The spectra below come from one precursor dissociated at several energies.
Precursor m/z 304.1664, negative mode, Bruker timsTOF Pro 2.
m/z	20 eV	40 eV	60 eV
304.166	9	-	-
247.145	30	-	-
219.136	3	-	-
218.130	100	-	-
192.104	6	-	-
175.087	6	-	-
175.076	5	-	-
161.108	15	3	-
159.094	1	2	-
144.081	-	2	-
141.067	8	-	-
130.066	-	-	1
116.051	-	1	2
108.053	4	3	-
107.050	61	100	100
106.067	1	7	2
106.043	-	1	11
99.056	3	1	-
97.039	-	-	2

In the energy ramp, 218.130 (C12H16N3O-) starts as the base peak and 107.050 (C7H7O-) ends as it.
Selected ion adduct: [M-H]-. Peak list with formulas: 247.145 C14H19N2O2-, 218.130 C12H16N3O-, 107.050 C7H7O-. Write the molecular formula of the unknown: C16H23N3O3. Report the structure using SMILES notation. CCC(Oc1ccccc1C)C(=O)N1CC(NC(=O)NC)C1.
